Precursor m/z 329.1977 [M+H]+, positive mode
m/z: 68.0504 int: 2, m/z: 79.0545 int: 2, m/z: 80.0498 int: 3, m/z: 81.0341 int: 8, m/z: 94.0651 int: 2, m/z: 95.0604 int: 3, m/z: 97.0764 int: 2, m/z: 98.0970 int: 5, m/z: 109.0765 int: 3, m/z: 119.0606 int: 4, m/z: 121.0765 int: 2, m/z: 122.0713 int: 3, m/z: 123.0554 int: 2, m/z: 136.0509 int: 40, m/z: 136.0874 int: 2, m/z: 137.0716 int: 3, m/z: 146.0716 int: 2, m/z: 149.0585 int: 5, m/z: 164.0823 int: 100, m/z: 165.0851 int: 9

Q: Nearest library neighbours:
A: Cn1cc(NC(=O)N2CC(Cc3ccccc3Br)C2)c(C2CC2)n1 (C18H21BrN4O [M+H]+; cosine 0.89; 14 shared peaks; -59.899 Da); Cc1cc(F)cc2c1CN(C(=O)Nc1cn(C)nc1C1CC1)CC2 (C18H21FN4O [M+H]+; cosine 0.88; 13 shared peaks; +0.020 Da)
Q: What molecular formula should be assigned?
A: C18H24N4O2
Q: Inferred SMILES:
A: Cn1cc(NC(=O)N2CCCCCC2c2ccco2)c(C2CC2)n1
Q: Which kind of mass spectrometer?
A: Bruker timsTOF Pro 2
Q: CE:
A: 40 eV
Q: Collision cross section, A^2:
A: 183.0
